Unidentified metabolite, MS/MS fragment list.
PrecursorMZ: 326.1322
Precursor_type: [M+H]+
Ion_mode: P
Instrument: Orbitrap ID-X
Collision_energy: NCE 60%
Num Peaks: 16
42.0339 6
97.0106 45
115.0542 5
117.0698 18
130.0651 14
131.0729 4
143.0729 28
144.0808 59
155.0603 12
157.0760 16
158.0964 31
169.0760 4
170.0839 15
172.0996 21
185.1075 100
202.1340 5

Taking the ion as [M+H]+, the neutral mass is 326.1322 - 1.0073 = 325.1249 Da.
23 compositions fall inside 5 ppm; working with C18H19N3OS (+0.1 ppm; RDBE 11).
Interpreting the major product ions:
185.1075 C12H13N2+, loss of C6H7NOS
172.0996 C11H12N2+, loss of C7H8NOS
170.0839 C11H10N2+, loss of C7H10NOS
157.0760 C10H9N2+, loss of C8H11NOS
144.0808 C10H10N+, loss of C8H10N2OS
143.0729 C10H9N+, loss of C8H11N2OS
97.0106 C5H5S+, loss of C13H15N3O
Answer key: N-{2-[4-(1-methyl-1H-pyrazol-4-yl)phenyl]ethyl}-2-(thiophen-3-yl)acetamide (C18H19N3OS); SMILES Cn1cc(-c2ccc(CCNC(=O)Cc3ccsc3)cc2)cn1
